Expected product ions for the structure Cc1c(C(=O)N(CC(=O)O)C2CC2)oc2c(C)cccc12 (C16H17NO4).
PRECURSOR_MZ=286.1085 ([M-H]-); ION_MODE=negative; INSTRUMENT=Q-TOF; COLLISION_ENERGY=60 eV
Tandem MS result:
ProductMz | rel_int | assignment
:--- | :--- | :---
94.0288 | 0.14 | C5H4NO-
106.0418 | 0.23 | 
107.0492 | 0.93 | 
117.0717 | 0.27 | C9H9-
131.0497 | 0.61 | C9H7O-
133.0665 | 0.50 | C9H9O-
143.0513 | 0.15 | C10H7O-
144.0584 | 0.54 | C10H8O-
147.0826 | 0.59 | C10H11O-
157.0662 | 1.00 | C11H9O-
159.0822 | 0.39 | 
184.0778 | 0.18 | C12H10NO-
197.0852 | 0.41 | C13H11NO-
198.0928 | 0.20 | C13H12NO-
212.1088 | 0.15 | C14H14NO-
CCS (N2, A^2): 172.2
